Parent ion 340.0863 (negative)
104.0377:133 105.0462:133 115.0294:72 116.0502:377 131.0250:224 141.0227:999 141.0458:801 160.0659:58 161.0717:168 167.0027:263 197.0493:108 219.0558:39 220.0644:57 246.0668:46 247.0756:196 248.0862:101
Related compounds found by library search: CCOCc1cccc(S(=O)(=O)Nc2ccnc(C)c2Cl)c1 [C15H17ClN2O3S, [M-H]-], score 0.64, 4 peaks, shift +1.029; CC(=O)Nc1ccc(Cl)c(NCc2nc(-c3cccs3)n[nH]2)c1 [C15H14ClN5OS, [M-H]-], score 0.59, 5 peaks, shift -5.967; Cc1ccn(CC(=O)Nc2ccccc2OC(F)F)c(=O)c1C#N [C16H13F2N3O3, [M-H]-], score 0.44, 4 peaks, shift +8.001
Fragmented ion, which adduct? [M-H]-
Which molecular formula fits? C18H16ClN3O2
Parent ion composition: C18H15ClN3O2-
Best-matching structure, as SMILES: CCC(=O)Nc1ccc(Cl)c(NC(=O)c2cccc3cc[nH]c23)c1
Instrument: Bruker timsTOF Pro 2
CE: 60 eV
CCS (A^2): 181.8
